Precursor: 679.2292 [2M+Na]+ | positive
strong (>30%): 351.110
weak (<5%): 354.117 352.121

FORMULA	C13H20N4O4S
PRECURSOR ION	C26H40N8NaO8S2+
INSTRUMENT	Bruker timsTOF Pro 2
COLLISION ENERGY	40 eV
CCS	255.0
